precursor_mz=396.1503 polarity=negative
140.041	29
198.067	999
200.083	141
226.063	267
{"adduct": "[M-H]-", "neutral_mass": "397.1572", "formula": "C20H23N5O2S", "smiles": "CCCc1nc(NC(=O)Cc2c(C)nc(-c3cccnc3)[nH]c2=O)sc1CC", "name": "N-(5-ethyl-4-propyl-1,3-thiazol-2-yl)-2-[4-methyl-6-oxo-2-(pyridin-3-yl)-1,6-dihydropyrimidin-5-yl]acetamide", "instrument": "Bruker timsTOF Pro 2", "collision_energy": "60 eV", "ccs": "206.1"}
